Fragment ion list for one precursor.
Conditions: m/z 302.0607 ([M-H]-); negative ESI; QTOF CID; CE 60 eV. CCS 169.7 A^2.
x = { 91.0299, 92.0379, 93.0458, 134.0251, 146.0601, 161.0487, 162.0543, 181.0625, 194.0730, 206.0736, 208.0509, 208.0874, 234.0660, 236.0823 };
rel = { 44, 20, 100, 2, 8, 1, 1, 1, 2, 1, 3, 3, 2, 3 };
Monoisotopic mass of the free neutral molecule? 303.0678
Composition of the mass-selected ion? C14H12N3O3S-
Which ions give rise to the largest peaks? 146.0601 C9H8NO-; 93.0458 C5H5N2-; 92.0379 C5H4N2-; 91.0299 C5H3N2-
State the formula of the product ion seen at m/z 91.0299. C5H3N2-
Which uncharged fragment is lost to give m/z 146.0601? C5H4N2O2S
Molecular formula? C14H13N3O3S
Determine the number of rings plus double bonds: 10
Please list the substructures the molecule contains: lactam, aniline nitrogen, sulfonamide, benzene ring, pyridine
Structure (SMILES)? O=C1CCc2cc(S(=O)(=O)Nc3cccnc3)ccc2N1
